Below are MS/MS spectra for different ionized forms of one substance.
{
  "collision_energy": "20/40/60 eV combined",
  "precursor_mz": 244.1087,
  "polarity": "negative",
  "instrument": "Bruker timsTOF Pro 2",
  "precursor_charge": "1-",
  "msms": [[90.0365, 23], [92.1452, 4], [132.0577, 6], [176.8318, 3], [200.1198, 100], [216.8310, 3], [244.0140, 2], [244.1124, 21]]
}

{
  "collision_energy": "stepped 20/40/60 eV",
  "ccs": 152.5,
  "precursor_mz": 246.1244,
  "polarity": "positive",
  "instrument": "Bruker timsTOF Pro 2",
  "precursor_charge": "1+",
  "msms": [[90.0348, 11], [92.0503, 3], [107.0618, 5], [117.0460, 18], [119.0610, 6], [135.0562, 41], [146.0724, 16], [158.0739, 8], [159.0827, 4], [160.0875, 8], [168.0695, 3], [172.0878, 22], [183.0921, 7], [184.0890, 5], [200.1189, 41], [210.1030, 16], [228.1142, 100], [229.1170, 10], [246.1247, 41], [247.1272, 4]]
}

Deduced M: 245.1160 from 244.1087 as [M-H]-; 245.1171 from 246.1244 as [M+H]+.
{"formula": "C13H15N3O2", "fragments": "from the [M-H]- precursor, 200.1198 C12H14N3-, 132.0577 C7H6N3-, 90.0365 C6H4N-", "smiles": "Cc1ccc(C#N)c(N2CCCC(C(=O)O)C2)n1"}
